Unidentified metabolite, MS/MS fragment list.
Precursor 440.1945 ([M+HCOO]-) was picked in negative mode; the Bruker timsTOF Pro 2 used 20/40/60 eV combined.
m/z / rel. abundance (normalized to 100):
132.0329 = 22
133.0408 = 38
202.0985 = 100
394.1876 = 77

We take [M+HCOO]-, so the intact neutral weighs 440.1945 - 44.9982 = 395.1963 Da.
Formula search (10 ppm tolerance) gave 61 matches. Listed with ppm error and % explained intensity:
C21H25N5O3 +1.4 ppm, 100%
C19H22FN9 -4.9 ppm, 100%
C21H25F4N3 -5.5 ppm, 100%
C21H25N5O3 and C19H22FN9 explain the fragments about equally well. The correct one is C21H25N5O3 (+1.4 ppm, RDBE 12).
Working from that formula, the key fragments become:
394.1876 C21H24N5O3-, loss of formic acid from the adduct (CH2O2)
202.0985 C11H12N3O-, loss of C11H14N2O4
133.0408 C7H5N2O-, loss of C15H21N3O4
Candidate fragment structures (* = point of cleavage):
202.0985 *N1CCN(c2nc3ccccc3o2)CC1
Identification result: 4-(1,3-benzoxazol-2-yl)-N-{[6-(propan-2-yloxy)pyridin-3-yl]methyl}piperazine-1-carboxamide (C21H25N5O3) with SMILES CC(C)Oc1ccc(CNC(=O)N2CCN(c3nc4ccccc4o3)CC2)cn1.
